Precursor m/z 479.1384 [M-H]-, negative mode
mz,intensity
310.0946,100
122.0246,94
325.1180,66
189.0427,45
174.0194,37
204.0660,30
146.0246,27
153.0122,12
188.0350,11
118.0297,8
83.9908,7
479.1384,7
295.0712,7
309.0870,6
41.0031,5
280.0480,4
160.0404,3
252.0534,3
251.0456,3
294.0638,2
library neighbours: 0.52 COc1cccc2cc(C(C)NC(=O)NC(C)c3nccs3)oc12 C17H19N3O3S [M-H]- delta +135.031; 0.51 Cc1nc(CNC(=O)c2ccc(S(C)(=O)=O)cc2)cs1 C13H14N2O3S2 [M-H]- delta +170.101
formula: C24H24N4O5S
class: Organic oxygen compounds > Organooxygen compounds > Ethers
groups: methoxy, urea, benzene ring, pyridine, thiazole
smiles: COc1cc(Oc2ccnc3cc(OC)c(OC)cc23)ccc1NC(=O)NC(C)c1nccs1
instrument: Orbitrap ID-X, MSn scans merged into one pseudo-MS2
collision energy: stepped or merged NCE 20/30/40/60
